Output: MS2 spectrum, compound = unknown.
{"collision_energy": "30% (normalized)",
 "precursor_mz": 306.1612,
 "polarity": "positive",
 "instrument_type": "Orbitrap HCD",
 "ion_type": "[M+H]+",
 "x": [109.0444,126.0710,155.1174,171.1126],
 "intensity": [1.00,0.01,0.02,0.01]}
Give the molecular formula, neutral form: C16H20FN3O2. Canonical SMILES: C(=O)(Cc1noc(CC(C)CC)n1)NCc1ccccc1F.
